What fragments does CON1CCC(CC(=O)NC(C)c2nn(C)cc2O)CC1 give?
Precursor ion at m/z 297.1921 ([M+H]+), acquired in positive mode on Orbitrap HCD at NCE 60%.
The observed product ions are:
S above 30% of base peak: 56.049 [C3H6N+], 82.065 [C5H8N+], 125.071 [C6H9N2O+]
M 5-30%: 42.034 [C2H4N+], 44.049 [C2H6N+], 54.034 [C3H4N+], 68.049 [C4H6N+], 70.065 [C4H8N+], 72.044 [C3H6NO+], 80.049 [C5H6N+], 82.052 [C4H6N2+], 84.080 [C5H10N+], 97.076 [C5H9N2+], 98.060 [C5H8NO+], 126.091 [C7H12NO+]
W below 5%: 69.057 [C4H7N+], 83.073 [C5H9N+], 98.096 [C6H12N+]
